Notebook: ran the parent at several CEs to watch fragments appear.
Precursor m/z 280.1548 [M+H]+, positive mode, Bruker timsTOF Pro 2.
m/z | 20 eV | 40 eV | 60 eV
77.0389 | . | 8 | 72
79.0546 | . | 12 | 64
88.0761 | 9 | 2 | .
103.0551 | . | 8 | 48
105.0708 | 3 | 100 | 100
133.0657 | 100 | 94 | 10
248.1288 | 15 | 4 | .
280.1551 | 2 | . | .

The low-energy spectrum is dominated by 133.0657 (C9H9O+), the high-energy spectrum by 105.0708 (C8H9+).
Fragments: 248.1288 C14H18NO3+; 133.0657 C9H9O+; 105.0708 C8H9+; 103.0551 C8H7+; 77.0389 C6H5+
Formula: C15H21NO4
Smiles: COCCN(CCC(=O)O)C(=O)c1cc(C)cc(C)c1
